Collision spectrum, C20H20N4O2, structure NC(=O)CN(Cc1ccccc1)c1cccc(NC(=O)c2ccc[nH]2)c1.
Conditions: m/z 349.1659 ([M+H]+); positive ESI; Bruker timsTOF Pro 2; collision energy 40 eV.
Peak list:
strong (above 30% of base peak): [211.124 [C14H15N2+]	91.054 [C7H7+]]
medium (5-30%): [237.103 [C15H13N2O+]	214.098 [C12H12N3O+]	159.056 [C9H7N2O+]	133.076 [C8H9N2+]	121.076 [C7H9N2+]]
weak (below 5%): [194.097 [C14H12N+]	158.097	147.056 [C8H7N2O+]	106.065 [C7H8N+]	94.029 [C5H4NO+]	68.050 [C4H6N+]]
